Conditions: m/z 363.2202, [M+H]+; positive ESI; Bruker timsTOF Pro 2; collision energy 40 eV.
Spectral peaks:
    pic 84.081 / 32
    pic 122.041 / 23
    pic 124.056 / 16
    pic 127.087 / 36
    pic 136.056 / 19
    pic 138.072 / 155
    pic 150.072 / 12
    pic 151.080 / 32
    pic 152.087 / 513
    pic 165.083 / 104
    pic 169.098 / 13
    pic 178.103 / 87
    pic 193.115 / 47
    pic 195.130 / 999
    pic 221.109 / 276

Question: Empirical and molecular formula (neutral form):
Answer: C19H27FN4O2
Question: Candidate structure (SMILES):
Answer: CC(=O)N1CCC(NC(=O)N2CCN(c3ccccc3F)CC2C)CC1
Question: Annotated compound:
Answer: N-(1-acetylpiperidin-4-yl)-4-(2-fluorophenyl)-2-methylpiperazine-1-carboxamide
